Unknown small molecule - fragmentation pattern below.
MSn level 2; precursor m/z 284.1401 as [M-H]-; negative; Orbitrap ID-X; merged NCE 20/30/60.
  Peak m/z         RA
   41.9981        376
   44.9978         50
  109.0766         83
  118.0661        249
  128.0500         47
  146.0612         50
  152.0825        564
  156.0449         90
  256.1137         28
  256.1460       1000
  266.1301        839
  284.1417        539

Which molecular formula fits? C16H19N3O2
Functional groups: amide, alcohol, benzene ring, pyrazole
Can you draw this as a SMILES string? CCc1nn(C)cc1C(=O)NC1c2ccccc2CC1O
